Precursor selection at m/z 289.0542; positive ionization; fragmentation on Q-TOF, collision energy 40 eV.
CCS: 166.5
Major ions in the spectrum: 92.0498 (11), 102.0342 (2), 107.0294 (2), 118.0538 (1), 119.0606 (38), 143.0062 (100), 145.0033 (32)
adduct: [M+H]+
formula: C15H10ClFN2O
smiles: N#Cc1ccc(NC(=O)Cc2c(F)cccc2Cl)cc1
